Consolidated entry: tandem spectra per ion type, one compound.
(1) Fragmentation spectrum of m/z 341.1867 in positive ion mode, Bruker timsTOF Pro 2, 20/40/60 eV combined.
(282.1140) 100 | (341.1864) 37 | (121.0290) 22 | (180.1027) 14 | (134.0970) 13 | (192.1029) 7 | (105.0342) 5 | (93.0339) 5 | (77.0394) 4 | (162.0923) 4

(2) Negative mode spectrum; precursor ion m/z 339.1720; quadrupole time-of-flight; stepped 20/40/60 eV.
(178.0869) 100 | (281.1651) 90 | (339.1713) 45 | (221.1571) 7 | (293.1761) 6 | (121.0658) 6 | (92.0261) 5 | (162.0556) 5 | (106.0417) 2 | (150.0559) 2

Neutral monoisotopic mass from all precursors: 340.1794 from 341.1867 as [M+H]+; 340.1793 from 339.1720 as [M-H]-.
Question: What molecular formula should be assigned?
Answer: C20H24N2O3
Question: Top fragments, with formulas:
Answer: from the [M+H]+ precursor, 282.1140 C17H16NO3+; 192.1029 C11H14NO2+; 180.1027 C10H14NO2+; 134.0970 C9H12N+; 121.0290 C7H5O2+
Question: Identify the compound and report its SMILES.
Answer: CCN(C)C(=O)c1cccc(OCC(=O)Nc2cc(C)cc(C)c2)c1
